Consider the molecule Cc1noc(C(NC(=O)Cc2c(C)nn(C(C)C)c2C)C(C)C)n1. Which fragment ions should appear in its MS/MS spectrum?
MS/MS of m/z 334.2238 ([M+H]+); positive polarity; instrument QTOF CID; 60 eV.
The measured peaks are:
68.050 | 8.9 "C4H6N+" / 109.076 | 100.0 "C6H9N2+" / 137.071 | 6.6 "C7H9N2O+"
Collision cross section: 188.5
